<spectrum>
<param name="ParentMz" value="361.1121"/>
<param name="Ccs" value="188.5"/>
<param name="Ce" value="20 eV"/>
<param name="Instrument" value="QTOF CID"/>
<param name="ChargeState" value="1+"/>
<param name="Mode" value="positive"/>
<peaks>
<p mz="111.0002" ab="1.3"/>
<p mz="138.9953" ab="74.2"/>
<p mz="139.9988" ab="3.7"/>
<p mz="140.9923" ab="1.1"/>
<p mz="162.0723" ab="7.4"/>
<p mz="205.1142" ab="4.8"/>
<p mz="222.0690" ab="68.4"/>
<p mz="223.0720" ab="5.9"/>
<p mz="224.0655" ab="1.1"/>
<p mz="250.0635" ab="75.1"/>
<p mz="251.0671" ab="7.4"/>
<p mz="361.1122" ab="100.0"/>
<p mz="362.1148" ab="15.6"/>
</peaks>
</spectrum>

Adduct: [M+H]+
Formula: C19H18ClFN2O2
Smiles: c1cc(F)ccc1NC(=O)C1CCN(C(=O)c2ccc(Cl)cc2)CC1
